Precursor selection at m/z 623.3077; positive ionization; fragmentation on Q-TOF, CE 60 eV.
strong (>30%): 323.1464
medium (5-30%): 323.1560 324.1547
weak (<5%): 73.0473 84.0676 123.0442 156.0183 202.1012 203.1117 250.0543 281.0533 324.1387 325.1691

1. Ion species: [2M+Na]+
2. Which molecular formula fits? C16H20N4O2
3. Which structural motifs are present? amide, methoxy, nitrile, pyridine, pyrrolidine
4. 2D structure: C1CCN(C(=O)C2CC(OC)CN2c2ccc(C#N)nc2)C1
5. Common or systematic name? 5-[(2S,4S)-4-methoxy-2-(pyrrolidine-1-carbonyl)pyrrolidin-1-yl]pyridine-2-carbonitrile
